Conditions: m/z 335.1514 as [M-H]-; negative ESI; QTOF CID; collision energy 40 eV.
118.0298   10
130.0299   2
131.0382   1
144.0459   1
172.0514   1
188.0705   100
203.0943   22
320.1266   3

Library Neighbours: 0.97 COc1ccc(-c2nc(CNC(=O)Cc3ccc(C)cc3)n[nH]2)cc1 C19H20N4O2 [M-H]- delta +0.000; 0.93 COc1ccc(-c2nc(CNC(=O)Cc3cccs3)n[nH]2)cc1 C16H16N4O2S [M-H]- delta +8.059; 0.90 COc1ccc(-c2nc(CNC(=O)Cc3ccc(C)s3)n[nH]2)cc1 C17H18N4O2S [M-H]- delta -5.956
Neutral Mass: 336.1586
Candidate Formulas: C19H20N4O2 (+0.2 ppm), C11H24F4N4OS (-6.0 ppm), C13H22F2N4O4 (-6.6 ppm); 42 CHNOPSFCl formulas within 10 ppm
Formula: C19H20N4O2
Fragments: 320.1266 C18H16N4O2-, 203.0943 C10H11N4O-
Neutral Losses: CH3 (a methyl radical) to 320.1266
Rdbe: 12
Groups: amide; methoxy; benzene ring
Smiles: COc1ccc(-c2nc(CNC(=O)Cc3ccccc3C)n[nH]2)cc1
Name: N-{[5-(4-methoxyphenyl)-1H-1,2,4-triazol-3-yl]methyl}-2-(2-methylphenyl)acetamide
